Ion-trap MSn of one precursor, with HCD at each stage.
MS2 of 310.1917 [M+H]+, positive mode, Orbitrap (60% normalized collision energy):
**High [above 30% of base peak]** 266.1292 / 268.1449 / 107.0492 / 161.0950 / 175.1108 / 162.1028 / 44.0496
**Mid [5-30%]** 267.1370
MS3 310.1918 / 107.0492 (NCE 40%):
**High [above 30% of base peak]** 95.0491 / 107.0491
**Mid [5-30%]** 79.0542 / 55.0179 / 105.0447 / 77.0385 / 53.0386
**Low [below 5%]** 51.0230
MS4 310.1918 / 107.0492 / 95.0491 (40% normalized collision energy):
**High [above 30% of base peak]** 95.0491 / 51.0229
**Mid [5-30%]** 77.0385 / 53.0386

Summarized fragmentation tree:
C19H24N3O+, minus C12H17N3 gives C7H7O+, minus C gives C6H7O+
Which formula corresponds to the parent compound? C19H23N3O. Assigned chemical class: Benzene and substituted derivatives / Diphenylmethanes. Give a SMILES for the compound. CC(C)Oc1ccc(Cc2ccc(NC3=NCCN3)cc2)cc1.
